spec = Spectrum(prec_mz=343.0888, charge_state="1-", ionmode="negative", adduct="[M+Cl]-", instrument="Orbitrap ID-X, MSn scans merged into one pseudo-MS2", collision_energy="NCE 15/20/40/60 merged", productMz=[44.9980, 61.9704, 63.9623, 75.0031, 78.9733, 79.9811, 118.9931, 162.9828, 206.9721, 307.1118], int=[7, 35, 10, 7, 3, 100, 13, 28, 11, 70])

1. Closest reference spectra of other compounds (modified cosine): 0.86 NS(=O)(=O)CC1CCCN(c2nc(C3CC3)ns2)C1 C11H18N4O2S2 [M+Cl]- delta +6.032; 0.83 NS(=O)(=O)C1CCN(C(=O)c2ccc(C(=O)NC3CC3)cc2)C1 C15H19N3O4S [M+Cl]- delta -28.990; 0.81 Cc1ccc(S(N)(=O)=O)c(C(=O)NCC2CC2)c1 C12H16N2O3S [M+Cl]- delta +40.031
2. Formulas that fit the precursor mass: C15H20N2O3S (-0.2 ppm), C18H16F4 (+1.9 ppm), C16H13FN6 (+2.7 ppm), C17H21ClO3 (+4.8 ppm); 20 CHNOPSFCl formulas within 5 ppm
3. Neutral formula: C15H20N2O3S
4. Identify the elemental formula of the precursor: C15H20ClN2O3S-
5. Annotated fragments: 307.1118 C15H19N2O3S-, 79.9811 H2NO2S-, 61.9704 NOS-
6. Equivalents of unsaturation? 7
7. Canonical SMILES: Cc1cccc(C2(C(=O)N3CCC(S(N)(=O)=O)C3)CC2)c1
